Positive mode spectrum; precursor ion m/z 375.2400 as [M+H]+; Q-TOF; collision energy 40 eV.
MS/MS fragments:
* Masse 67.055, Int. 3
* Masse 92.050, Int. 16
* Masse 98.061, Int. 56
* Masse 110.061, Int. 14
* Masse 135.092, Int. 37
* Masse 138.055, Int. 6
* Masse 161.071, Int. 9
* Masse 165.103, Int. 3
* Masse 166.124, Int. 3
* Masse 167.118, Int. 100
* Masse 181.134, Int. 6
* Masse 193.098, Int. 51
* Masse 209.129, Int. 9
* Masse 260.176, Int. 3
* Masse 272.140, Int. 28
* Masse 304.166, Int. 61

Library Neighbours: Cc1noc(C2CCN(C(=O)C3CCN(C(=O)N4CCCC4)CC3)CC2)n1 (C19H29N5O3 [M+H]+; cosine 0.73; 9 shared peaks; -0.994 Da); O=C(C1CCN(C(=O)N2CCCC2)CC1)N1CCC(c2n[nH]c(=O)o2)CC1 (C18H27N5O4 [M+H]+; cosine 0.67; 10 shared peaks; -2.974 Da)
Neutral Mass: 374.2318
Formula: C20H30N4O3
Fragments: 304.166 C16H22N3O3+; 193.098 C10H13N2O2+; 167.118 C9H15N2O+; 135.092 C8H11N2+; 98.061 C5H8NO+
Smiles: COCCN(Cc1ccccn1)C(=O)C1CCN(C(=O)N2CCCC2)CC1
